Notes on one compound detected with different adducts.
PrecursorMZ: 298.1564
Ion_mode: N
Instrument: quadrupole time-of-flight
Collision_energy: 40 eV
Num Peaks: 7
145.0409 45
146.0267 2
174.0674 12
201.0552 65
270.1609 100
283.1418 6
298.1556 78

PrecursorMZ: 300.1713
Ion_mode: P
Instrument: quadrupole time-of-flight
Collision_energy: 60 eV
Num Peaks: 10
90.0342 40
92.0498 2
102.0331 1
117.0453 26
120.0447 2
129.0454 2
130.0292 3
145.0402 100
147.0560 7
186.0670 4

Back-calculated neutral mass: 299.1637 from 298.1564 as [M-H]-; 299.1640 from 300.1713 as [M+H]+.
1. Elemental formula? C17H21N3O2
2. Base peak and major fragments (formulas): from the [M-H]- precursor, 270.1609 C16H20N3O-; 201.0552 C10H7N3O2-; 174.0674 C9H8N3O-; 145.0409 C8H5N2O-
3. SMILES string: C(C1CCCCC1)N(C)C(=O)c1nc2ccccc2c(=O)[nH]1
